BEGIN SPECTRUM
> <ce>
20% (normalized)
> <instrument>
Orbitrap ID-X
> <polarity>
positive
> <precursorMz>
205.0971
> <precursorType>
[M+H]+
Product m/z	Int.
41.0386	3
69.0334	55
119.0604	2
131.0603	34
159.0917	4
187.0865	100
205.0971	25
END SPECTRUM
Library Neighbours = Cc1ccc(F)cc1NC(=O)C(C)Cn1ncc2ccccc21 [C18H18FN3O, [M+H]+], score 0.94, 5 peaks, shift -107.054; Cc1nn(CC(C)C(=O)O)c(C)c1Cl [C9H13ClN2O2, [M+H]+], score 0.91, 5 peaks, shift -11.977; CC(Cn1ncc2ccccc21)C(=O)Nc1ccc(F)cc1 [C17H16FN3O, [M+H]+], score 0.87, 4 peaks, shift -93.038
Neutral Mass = 204.0899
Candidate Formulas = C11H12N2O2 (-0.3 ppm), C6H13ClN6 (+3.9 ppm)
Formula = C11H12N2O2
Smiles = CC(Cn1ncc2ccccc21)C(=O)O
